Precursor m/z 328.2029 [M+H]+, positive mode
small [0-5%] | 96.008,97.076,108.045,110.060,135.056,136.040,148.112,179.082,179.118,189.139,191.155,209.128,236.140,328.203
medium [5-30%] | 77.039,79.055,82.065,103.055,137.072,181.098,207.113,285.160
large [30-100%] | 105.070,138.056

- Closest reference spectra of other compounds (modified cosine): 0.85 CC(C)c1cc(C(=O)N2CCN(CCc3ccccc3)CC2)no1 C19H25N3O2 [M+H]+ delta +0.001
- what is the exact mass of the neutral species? 327.1947
- Molecular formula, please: C19H25N3O2
- Annotate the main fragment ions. 181.098 C9H13N2O2+, 138.056 C7H8NO2+, 105.070 C8H9+
- SMILES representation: CC(C)c1ocnc1C(=O)N1CCN(CCc2ccccc2)CC1
- What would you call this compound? 1-(2-phenylethyl)-4-[5-(propan-2-yl)-1,3-oxazole-4-carbonyl]piperazine
- Which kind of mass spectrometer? Bruker timsTOF Pro 2
- CE: 40 eV
- Collision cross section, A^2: 184.1
